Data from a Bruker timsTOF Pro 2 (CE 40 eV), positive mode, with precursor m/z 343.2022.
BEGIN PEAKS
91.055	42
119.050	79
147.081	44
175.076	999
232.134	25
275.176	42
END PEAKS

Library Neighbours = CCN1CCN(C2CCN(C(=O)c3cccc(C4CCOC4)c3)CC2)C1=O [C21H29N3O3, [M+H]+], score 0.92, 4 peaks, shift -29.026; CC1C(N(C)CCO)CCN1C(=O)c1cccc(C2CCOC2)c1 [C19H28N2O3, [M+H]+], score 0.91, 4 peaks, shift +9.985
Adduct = [M+H]+
Neutral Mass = 342.1943
Formula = C20H26N2O3
Fragments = 275.176 C16H23N2O2+; 175.076 C11H11O2+; 147.081 C10H11O+; 119.050 C8H7O+; 91.055 C7H7+
Diagnostic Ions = 91.055 = benzyl/tropylium
Groups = amide; benzene ring
Smiles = O=C(c1cccc(C2CCOC2)c1)N1CCCN(C(=O)C2CC2)CC1
